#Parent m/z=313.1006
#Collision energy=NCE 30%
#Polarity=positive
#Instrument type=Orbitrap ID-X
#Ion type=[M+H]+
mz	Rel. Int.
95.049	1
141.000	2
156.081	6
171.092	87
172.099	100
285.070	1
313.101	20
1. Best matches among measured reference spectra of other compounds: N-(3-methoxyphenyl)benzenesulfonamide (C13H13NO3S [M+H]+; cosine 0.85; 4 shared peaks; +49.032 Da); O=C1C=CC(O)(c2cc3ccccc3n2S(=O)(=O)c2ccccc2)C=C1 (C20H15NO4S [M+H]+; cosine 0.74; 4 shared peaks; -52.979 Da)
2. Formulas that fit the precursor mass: C17H16N2O2S (+0.2 ppm), C10H16N8S2 (-2.0 ppm), C15H18FO4P (+2.1 ppm), C12H17ClN6S (+3.0 ppm), C14H17FN2O3S (-3.4 ppm); 26 CHNOPSFCl formulas within 5 ppm
3. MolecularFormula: C17H16N2O2S
4. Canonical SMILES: c12c(n(S(=O)(=O)c3ccccc3)c3cccc(N)c13)CCC2
